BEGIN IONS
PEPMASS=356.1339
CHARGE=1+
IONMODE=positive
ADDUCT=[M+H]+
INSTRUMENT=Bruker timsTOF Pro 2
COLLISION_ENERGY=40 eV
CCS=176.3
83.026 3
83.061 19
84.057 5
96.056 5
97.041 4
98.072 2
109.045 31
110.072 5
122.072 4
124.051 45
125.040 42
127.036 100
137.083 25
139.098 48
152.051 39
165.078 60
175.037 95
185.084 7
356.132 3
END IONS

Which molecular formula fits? C15H16F3N5O2
Which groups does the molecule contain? urea; benzene ring; aryl fluoride
What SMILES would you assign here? Cc1nc2n(n1)CCN(C(=O)NCc1c(F)cccc1OC(F)F)C2
